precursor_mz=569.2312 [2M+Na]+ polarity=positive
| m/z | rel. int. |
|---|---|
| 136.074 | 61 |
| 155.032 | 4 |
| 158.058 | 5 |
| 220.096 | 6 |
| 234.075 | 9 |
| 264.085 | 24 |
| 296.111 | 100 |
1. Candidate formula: C12H19NO6
2. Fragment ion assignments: 296.111 C12H19NNaO6+, 264.085 C11H15NNaO5+, 136.074 C6H11NNaO+
3. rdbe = 4
4. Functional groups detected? carboxylic acid; amide; methoxy; pyrrolidine
5. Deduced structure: C1CCN(C(=O)C2COCCO2)C1(COC)C(=O)O
6. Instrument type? Bruker timsTOF Pro 2
7. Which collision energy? 60 eV
8. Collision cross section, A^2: 215.2
